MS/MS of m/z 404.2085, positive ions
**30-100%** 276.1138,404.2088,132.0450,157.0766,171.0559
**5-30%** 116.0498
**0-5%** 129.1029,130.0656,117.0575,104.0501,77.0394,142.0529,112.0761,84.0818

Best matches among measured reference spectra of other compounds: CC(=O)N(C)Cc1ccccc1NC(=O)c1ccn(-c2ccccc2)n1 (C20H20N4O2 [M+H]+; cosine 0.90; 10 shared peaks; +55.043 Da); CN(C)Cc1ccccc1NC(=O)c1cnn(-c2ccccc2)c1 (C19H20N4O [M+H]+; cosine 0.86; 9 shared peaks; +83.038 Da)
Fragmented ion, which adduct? [M+H]+
Give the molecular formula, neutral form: C23H25N5O2
The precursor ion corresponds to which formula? C23H26N5O2+
Major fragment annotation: 276.1138 C17H14N3O+; 171.0559 C10H7N2O+; 157.0766 C10H9N2+; 132.0450 C8H6NO+; 116.0498 C8H6N+
Please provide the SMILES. C1(C(N)=O)CCCN(Cc2ccccc2NC(=O)c2ccn(-c3ccccc3)n2)C1
Which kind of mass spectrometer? Bruker timsTOF Pro 2
Collision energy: 20/40/60 eV combined
Collision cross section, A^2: 203.8
